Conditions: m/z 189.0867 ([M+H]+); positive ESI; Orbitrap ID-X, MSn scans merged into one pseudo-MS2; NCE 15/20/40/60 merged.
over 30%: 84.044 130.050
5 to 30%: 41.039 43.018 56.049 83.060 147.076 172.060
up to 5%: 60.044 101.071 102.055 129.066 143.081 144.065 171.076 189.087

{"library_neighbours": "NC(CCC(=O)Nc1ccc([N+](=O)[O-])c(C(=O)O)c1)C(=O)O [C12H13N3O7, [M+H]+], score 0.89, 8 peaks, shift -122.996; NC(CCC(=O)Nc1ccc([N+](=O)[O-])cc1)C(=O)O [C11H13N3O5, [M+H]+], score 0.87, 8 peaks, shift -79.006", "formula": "C7H12N2O4", "fragments": "172.060 C7H10NO4+; 147.076 C5H11N2O3+; 130.050 C5H8NO3+; 84.044 C4H6NO+; 83.060 C4H7N2+; 56.049 C3H6N+; 43.018 C2H3O+; 41.039 C3H5+", "class": "Organic acids and derivatives > Carboxylic acids and derivatives > Amino acids, peptides, and analogues", "np_class": "Amino acids and Peptides > Small peptides > Dipeptides", "smiles": "CC(=O)NC(CCC(N)=O)C(=O)O", "name": "N-Acetyl-L-glutamine", "reported_from": "Caenorhabditis elegans"}
